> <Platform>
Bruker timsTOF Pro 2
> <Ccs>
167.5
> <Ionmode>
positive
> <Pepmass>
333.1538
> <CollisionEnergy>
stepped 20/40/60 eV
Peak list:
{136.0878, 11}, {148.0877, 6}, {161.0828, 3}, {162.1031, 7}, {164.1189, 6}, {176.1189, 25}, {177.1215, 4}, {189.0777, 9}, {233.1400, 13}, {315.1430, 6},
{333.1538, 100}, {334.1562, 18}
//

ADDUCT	[M+H]+
NEUTRAL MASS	332.1460
PRECURSOR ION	C14H20F3N4O2+
FRAGMENTS	315.1430 C14H18F3N4O+, 233.1400 C12H17N4O+, 162.1031 C9H12N3+
NEUTRAL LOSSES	H2O (water) to 315.1430
FORMULA	C14H19F3N4O2
RDBE	6
GROUPS	amide; piperidine; trifluoromethyl
SMILES	O=C(COCC(F)(F)F)N1CCCC(c2nnc3n2CCC3)C1
